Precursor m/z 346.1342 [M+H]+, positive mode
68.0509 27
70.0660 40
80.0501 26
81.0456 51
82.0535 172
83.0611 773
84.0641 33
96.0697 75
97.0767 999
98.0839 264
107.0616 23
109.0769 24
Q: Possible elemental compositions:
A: C11H22F3N5S2 (+0.1 ppm), C21H16FN3O (-2.4 ppm), C16H25ClNO3P (+2.5 ppm), C16H19N5O2S (+2.8 ppm), C10H24ClN5O4S (+9.2 ppm); 68 CHNOPSFCl formulas within 10 ppm
Q: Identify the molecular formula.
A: C16H19N5O2S
Q: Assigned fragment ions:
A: 97.0767 C5H9N2+; 96.0697 C5H8N2+; 83.0611 C4H7N2+; 82.0535 C4H6N2+; 81.0456 C4H5N2+; 70.0660 C4H8N+
Q: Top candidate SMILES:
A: CN1CCN(S(=O)(=O)c2cccc(C#N)c2)CC1c1nccn1C
Q: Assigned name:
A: 3-{[4-methyl-3-(1-methyl-1H-imidazol-2-yl)piperazin-1-yl]sulfonyl}benzonitrile
Q: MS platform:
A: Bruker timsTOF Pro 2
Q: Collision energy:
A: 60 eV
Q: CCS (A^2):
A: 181.4
